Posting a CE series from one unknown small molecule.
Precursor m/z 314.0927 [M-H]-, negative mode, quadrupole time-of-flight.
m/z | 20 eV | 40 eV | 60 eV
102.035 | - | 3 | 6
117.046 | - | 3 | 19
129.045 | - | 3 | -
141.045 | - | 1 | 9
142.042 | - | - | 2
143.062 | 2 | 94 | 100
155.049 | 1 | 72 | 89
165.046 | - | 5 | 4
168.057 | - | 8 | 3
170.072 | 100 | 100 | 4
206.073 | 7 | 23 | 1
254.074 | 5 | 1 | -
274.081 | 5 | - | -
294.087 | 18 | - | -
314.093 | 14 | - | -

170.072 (C10H8N3-) dominates at low energy and 143.062 (C9H7N2-) at high energy.
What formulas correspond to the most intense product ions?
294.087 C14H11F3N3O-, 206.073 C10H9FN3O-, 170.072 C10H8N3-, 143.062 C9H7N2-
Provide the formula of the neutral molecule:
C14H13F4N3O
Assigned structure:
Cc1cc(NC(=O)CCC(F)(F)F)n(-c2ccccc2F)n1
Proper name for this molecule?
4,4,4-trifluoro-N-[1-(2-fluorophenyl)-3-methyl-1H-pyrazol-5-yl]butanamide
